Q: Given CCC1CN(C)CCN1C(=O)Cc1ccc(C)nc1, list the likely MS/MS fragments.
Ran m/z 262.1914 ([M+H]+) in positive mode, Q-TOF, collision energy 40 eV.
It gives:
m/z	RelativeIntensity	label
77.039	35	C6H5+
79.055	40	C6H7+
86.097	69	C5H12N+
98.084	24	C5H10N2+
106.066	214	C7H8N+
107.073	106	C7H9N+
108.081	36	C7H10N+
112.112	26	C7H14N+
129.139	123	C7H17N2+
134.061	999	C8H8NO+
177.103	24	C10H13N2O+
